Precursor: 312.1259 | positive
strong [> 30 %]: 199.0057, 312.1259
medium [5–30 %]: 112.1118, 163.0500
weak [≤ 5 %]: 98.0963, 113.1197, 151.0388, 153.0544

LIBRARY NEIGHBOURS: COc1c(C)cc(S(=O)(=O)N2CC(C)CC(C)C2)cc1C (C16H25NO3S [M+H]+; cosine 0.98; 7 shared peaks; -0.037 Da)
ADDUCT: [M+H]+
NEUTRAL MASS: 311.1191
FORMULA: C15H21NO4S
GROUPS: sulfonamide; benzene ring; piperidine
SMILES: CC1CC(C)CN(S(=O)(=O)c2ccc3c(c2)OCCO3)C1
INSTRUMENT: Orbitrap ID-X
COLLISION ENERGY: NCE 20
